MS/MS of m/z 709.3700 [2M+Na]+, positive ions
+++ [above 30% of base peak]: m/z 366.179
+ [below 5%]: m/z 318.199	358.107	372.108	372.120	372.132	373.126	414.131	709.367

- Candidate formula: C19H25N3O3
- Fragmentation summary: 366.179 C19H25N3NaO3+
- Which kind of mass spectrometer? Bruker timsTOF Pro 2
- Which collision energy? 20 eV
- Collision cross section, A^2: 269.5
